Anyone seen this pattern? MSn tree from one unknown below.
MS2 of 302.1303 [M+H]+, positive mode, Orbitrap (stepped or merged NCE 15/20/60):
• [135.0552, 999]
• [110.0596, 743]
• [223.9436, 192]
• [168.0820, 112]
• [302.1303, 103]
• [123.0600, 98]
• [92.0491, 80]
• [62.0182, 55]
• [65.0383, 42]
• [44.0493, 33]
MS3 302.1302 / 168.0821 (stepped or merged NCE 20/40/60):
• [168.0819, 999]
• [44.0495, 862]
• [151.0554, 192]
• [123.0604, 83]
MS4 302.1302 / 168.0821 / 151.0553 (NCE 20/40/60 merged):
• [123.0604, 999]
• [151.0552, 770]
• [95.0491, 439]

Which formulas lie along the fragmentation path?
C16H17FN3O2+, minus C7H6N2O gives C9H11FNO+, minus H3N gives C9H8FO+
1. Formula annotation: C16H16FN3O2
2. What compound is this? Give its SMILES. O=C(NCc1ccccn1)N1CCOc2cccc(F)c2C1
